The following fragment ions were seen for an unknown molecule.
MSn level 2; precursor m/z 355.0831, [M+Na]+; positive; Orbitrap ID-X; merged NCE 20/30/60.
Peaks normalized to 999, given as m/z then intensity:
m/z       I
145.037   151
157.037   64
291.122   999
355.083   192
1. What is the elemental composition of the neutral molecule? C15H16N4O3S
2. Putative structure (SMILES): CN1c2ccccc2N(CCNC(=O)c2ccccn2)S1(=O)=O
